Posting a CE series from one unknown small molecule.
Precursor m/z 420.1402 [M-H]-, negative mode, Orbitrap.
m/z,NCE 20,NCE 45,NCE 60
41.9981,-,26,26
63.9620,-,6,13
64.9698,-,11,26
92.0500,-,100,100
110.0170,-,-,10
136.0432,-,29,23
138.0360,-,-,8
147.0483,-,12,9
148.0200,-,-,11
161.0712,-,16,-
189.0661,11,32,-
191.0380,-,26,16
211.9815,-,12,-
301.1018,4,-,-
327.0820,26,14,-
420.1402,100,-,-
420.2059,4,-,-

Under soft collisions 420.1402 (C20H23FN3O4S-) leads; under hard collisions 92.0500 (C6H6N-) leads.
Fragments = 327.0820 C14H16FN2O4S-; 189.0661 C10H9N2O2-; 161.0712 C9H9N2O-; 136.0432 C4H10NO2S-; 92.0500 C6H6N-; 64.9698 HO2S-; 63.9620 O2S-; 41.9981 CNO-
Formula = C20H24FN3O4S
Smiles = CCN(CC)S(=O)(=O)c1cc(C(=O)NC(C)C(=O)Nc2ccccc2)ccc1F
